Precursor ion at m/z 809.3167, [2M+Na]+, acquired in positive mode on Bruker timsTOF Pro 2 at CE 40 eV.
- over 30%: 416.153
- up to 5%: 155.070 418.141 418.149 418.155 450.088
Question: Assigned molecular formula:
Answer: C21H23N5OS
